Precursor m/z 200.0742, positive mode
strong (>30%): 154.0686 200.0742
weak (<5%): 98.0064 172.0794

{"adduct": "[M+H]+", "candidate_formulas": "C7H7F2N5 (-0.1 ppm), C9H13NO2S (+1.1 ppm), C6H14FNO3S (-4.6 ppm)", "formula": "C9H13NO2S", "precursor_ion": "C9H14NO2S+", "fragments": "172.0794 C8H14NOS+, 154.0686 C8H12NS+", "neutral_losses": "CO (carbon monoxide) to 172.0794; CH2O2 (formic acid (or H2O + CO)) to 154.0686", "smiles": "CC(C)(C)c1nc(CC(=O)O)cs1", "name": "2-(2-tert-butyl-1,3-thiazol-4-yl)acetic acid", "instrument": "Orbitrap ID-X", "collision_energy": "NCE 20"}
